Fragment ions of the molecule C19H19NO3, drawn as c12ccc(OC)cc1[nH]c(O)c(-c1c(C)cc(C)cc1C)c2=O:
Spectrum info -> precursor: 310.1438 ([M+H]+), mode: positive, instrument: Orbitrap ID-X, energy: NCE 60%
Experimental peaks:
mz,intensity,formula
119.085,8,C9H11+
133.101,6,
150.055,20,C8H8NO2+
162.055,12,C9H8NO2+
204.066,15,
234.092,33,C16H12NO+
249.115,39,C17H15NO+
262.086,28,C17H12NO2+
267.126,60,C17H17NO2+
276.102,13,C18H14NO2+
277.110,100,C18H15NO2+
278.118,8,C18H16NO2+
292.133,10,C19H18NO2+
294.113,7,C18H16NO3+
295.121,9,C18H17NO3+
310.144,29,C19H20NO3+
